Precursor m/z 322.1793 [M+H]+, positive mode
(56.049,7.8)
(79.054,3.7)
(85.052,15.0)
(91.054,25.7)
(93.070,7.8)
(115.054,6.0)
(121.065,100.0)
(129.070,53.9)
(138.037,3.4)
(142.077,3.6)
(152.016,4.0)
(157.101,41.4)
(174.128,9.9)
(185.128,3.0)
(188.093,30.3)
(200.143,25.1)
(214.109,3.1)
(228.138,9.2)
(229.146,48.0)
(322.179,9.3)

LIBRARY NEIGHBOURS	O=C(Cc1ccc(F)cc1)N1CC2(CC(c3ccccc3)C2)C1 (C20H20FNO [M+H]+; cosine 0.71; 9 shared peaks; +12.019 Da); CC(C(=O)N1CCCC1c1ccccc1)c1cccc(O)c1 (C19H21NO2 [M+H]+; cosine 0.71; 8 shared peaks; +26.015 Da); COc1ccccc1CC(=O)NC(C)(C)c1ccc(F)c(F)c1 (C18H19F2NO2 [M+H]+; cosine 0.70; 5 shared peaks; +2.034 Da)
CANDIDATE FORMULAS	C11H21F2N7O2 (-1.4 ppm), C21H23NO2 (-2.7 ppm), C13H25ClFN5O (-3.6 ppm); 15 CHNOPSFCl formulas within 5 ppm
FORMULA	C21H23NO2
FRAGMENTS	229.146 C15H19NO+; 157.101 C12H13+; 129.070 C10H9+; 121.065 C8H9O+; 91.054 C7H7+
SMILES	CC(Oc1ccccc1)C(=O)N1CC2(CC(c3ccccc3)C2)C1
INSTRUMENT	Orbitrap ID-X
COLLISION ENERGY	NCE 30%
